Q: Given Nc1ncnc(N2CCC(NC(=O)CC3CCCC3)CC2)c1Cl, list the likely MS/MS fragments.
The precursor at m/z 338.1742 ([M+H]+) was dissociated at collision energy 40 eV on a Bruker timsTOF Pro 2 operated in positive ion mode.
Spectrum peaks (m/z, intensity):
(157.0286,1.000) (C5H6ClN4+); (211.0753,0.324) (C9H12ClN4+); (228.1019,0.163) (C9H15ClN5+); (83.0860,0.080) (C6H11+); (183.0441,0.076) (C7H8ClN4+)
CCS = 181.3
